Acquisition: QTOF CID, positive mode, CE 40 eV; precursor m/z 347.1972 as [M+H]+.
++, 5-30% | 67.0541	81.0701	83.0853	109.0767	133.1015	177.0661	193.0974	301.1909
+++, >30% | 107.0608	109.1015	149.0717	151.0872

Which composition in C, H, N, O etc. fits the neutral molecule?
C19H26N2O4
Q: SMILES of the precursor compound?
CC(=O)Nc1ccc(NC(=O)C(C)(CC(=O)O)C2CCCCC2)cc1
